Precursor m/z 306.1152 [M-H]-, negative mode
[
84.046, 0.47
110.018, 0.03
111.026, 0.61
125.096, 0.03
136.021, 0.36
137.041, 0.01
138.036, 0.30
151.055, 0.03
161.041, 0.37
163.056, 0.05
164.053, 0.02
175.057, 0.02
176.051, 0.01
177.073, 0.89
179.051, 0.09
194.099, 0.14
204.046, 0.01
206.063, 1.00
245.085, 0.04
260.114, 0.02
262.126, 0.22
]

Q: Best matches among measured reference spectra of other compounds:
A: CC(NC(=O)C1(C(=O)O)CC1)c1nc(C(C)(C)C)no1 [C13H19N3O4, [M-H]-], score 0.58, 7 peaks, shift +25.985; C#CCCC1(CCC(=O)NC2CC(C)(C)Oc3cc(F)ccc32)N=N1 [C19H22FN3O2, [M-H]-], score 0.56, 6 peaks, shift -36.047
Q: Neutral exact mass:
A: 307.1220
Q: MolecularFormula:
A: C16H18FNO4
Q: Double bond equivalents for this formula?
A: 8
Q: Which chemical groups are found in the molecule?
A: carboxylic acid, amide, benzene ring, aryl fluoride
Q: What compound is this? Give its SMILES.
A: CC1(C)CC(NC(=O)C2(C(=O)O)CC2)c2ccc(F)cc2O1
Q: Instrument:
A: Bruker timsTOF Pro 2
Q: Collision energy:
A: 40 eV
Q: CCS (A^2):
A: 176.7
